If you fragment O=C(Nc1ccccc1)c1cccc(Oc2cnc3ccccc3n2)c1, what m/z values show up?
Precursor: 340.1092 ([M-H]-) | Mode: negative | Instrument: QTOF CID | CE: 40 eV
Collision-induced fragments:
#Peak m/z	RA
117.046	3.5
145.041	100.0
219.057	70.0
221.072	4.3
248.061	12.8
CCS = 190.8
